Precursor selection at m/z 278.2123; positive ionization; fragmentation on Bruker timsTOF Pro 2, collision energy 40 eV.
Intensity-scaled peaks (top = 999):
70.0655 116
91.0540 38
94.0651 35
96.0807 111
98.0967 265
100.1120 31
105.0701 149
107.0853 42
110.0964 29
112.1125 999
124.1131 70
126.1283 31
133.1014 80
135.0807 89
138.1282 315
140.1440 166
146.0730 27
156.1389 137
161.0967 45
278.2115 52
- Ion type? [M+H]+
- Neutral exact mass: 277.2042
- Precursor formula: C17H28NO2+
- Assign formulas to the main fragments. 138.1282 C9H16N+; 112.1125 C7H14N+; 98.0967 C6H12N+
- Write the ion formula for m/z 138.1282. C9H16N+
- what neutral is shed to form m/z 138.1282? C8H12O2
- Assigned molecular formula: C17H27NO2
- Equivalents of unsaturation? 5
- Which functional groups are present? alcohol, tertiary amine, benzene ring, piperidine
- Give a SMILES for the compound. C(Oc1ccc(C)c(C)c1)C(O)CN1CCC(C)CC1
